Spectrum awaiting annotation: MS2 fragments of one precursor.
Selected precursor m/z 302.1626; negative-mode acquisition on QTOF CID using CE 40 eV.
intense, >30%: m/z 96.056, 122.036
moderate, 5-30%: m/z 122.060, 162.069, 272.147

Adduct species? [M-H]-
Uncharged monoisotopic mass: 303.1695
Which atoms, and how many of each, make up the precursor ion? C15H20N5O2-
Peak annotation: 162.069 C8H8N3O-; 122.060 C7H8NO-; 122.036 C5H4N3O-; 96.056 C4H6N3-
Any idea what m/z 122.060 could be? C7H8NO-
If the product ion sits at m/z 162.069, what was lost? C7H12N2O
Predicted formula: C15H21N5O2
Q: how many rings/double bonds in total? 8
Which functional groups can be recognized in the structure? amide; pyrazole
Structure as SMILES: C1(C(=O)Nc2cc(C)n[nH]2)CCOC1c1c(C)nn(C)c1C
Name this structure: (2S,3S)-N-(3-methyl-1H-pyrazol-5-yl)-2-(1,3,5-trimethyl-1H-pyrazol-4-yl)oxolane-3-carboxamide
